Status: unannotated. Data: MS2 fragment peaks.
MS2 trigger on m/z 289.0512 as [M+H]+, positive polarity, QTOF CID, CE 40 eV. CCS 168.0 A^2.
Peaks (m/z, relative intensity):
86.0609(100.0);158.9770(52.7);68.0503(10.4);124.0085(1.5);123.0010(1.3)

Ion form [M+H]+; neutral M computed as 289.0512 - 1.0073 = 288.0439.
Taking C12H14Cl2N2O2 from the 53 candidates at 10 ppm (+2.4 ppm error, RDBE 6).
My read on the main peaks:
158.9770 C7H5Cl2+, loss of C5H10N2O2
86.0609 C4H8NO+, loss of C8H7Cl2NO
68.0503 C4H6N+, loss of C8H9Cl2NO2
Annotated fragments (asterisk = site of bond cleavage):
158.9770 *Cc1ccc(Cl)cc1Cl
86.0609 *C1CC(O)CN1
68.0503 *C1CNC(*)C1
What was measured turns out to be O=C(NCc1ccc(Cl)cc1Cl)C1CC(O)CN1, i.e. C12H14Cl2N2O2.
